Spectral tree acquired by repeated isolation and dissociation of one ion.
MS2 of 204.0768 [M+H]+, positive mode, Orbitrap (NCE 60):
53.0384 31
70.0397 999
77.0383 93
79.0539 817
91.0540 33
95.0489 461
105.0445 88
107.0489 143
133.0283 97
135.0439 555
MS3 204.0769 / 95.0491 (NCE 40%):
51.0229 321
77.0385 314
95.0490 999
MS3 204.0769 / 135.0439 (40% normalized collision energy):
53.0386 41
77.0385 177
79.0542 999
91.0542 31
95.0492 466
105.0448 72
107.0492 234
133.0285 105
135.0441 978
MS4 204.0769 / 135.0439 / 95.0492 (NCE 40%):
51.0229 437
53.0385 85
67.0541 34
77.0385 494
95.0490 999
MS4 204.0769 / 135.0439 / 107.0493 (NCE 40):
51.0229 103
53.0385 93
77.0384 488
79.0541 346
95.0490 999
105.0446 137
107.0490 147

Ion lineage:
C10H10N3O2+, minus C4H3N3O gives C6H7O+
C10H10N3O2+, minus C2H3N3 gives C8H7O2+, minus C2O gives C6H7O+
C10H10N3O2+, minus C2H3N3 gives C8H7O2+, minus CO gives C7H7O+
{"formula": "C10H9N3O2", "smiles": "O=C(O)c1ccccc1Cn1cncn1"}
